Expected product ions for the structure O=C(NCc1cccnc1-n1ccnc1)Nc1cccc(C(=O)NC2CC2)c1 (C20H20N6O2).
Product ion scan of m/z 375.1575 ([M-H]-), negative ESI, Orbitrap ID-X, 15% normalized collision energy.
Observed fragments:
strong (>30%): 175.087 199.062
medium (5-30%): 41.998 67.030 307.119
weak (<5%): 173.083 375.157
